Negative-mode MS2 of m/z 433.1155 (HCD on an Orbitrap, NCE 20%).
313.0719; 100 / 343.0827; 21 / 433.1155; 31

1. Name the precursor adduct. [M-H]-
2. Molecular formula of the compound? C21H22O10
3. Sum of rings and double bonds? 11
